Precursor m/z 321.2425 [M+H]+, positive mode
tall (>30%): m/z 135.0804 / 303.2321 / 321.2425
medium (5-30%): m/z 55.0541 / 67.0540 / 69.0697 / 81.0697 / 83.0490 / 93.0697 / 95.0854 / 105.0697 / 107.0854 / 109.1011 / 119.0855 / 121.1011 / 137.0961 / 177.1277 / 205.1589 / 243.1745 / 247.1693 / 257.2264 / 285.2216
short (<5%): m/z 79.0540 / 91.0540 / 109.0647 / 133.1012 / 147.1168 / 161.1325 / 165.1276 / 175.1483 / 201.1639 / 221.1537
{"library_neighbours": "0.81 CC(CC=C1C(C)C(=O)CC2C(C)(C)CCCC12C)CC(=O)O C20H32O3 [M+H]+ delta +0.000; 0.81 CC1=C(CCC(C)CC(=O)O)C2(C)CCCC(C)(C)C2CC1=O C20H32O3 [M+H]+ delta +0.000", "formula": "C20H32O3", "precursor_ion": "C20H33O3+", "fragments": "303.2321 C20H31O2+; 285.2216 C20H29O+; 135.0804 C9H11O+", "neutral_losses": "H2O (water) to 303.2321, H4O2 (two waters) to 285.2216", "groups": "carboxylic acid; ketone", "smiles": "CC1=CC(=O)CC2C1(C)CCC(C)C2(C)CCC(C)CC(=O)O", "name": "DITERPENE DERIV 329", "instrument": "Orbitrap ID-X", "collision_energy": "NCE 20/30/60 merged"}
